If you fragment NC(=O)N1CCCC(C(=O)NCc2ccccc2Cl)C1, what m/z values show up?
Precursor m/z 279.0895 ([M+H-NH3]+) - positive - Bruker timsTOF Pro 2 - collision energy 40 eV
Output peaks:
mz,intensity,formula
84.081,28,C5H10N+
89.038,8,C7H5+
112.077,6,C6H10NO+
125.016,100,C7H6Cl+
CCS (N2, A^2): 155.9
